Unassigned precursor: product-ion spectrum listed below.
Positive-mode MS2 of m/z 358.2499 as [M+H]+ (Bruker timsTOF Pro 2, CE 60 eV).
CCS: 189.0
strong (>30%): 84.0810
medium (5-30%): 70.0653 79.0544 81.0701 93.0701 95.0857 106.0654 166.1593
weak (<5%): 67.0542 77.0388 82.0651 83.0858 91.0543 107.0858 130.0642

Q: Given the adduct [M+H]+, what is the neutral mass? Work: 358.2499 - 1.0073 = 357.2426 Da.
21 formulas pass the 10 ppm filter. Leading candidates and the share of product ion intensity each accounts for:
C14H31N9S +0.9 ppm, 99%
C21H31N3O2 +2.8 ppm, 99%
C26H31N -8.5 ppm, 99%
No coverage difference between C21H31N3O2 and C26H31N was observed; formula = C21H31N3O2 (+2.8 ppm, RDBE 8).
Going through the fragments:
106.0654 C7H8N+, loss of C14H24N2O2
95.0857 C7H11+, loss of C14H21N3O2
84.0810 C5H10N+, loss of C16H22N2O2
81.0701 C6H9+, loss of C15H23N3O2
70.0653 C4H8N+, loss of C17H24N2O2; pyrrolinium (proline/pyrrolidine immonium)
Bond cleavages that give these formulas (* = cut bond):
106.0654 *CN(*)c1ccccc1
95.0857 *C(*)C1CCCCC1
84.0810 *CN1CCCC1*
81.0701 *C1CCCCC1
Conclusion: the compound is NC(=O)CCN(C(=O)CN1CCCC1C1CCCCC1)c1ccccc1, formula C21H31N3O2.
